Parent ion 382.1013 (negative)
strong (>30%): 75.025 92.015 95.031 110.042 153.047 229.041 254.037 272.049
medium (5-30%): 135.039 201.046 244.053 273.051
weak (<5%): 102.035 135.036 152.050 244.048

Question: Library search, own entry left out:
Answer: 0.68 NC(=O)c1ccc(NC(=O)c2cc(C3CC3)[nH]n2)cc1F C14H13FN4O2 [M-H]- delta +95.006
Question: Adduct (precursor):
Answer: [M-H]-
Question: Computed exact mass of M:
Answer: 383.1081
Question: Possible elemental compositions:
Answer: C15H21N5O3S2 (0.0 ppm), C20H15F2N3O3 (+1.1 ppm), C17H22ClN3O3S (+4.0 ppm), C16H11F2N9O (+8.1 ppm); 137 CHNOPSFCl formulas within 10 ppm
Question: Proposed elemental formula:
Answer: C20H15F2N3O3
Question: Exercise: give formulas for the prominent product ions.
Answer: 272.049 C13H7FN3O3-, 254.037 C13H5FN3O2-, 244.053 C12H7FN3O2-, 153.047 C7H6FN2O-, 152.050 C11H6N-, 135.036 C7H4FN2-, 110.042 C6H5FN-, 102.035 C7H4N-
Question: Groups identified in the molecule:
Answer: amide, benzene ring, pyridine, aryl fluoride
Question: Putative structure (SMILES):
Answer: NC(=O)c1ccc(NC(=O)c2cccnc2OCc2ccccc2F)cc1F
Question: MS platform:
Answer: Bruker timsTOF Pro 2
Question: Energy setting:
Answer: 60 eV
Question: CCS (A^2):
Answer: 191.3
